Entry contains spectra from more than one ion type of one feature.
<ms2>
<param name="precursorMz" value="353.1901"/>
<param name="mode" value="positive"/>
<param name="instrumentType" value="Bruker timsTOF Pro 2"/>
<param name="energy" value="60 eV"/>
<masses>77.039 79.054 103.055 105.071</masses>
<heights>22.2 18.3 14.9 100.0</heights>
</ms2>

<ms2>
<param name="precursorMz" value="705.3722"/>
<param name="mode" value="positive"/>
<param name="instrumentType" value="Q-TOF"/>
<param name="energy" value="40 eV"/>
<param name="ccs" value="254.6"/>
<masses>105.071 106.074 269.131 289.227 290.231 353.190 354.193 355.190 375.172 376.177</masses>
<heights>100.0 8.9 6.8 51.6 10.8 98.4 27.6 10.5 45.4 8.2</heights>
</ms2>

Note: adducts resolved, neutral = 352.1828 from 353.1901 as [M+H]+; 352.1825 from 705.3722 as [2M+H]+.
Based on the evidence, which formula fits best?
C18H28N2O3S
Can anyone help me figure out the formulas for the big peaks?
from the [M+H]+ precursor, 105.071 C8H9+, 103.055 C8H7+, 79.054 C6H7+, 77.039 C6H5+
Give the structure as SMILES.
Cc1ccccc1CS(=O)(=O)NC1CCN(C(=O)CC(C)C)CC1
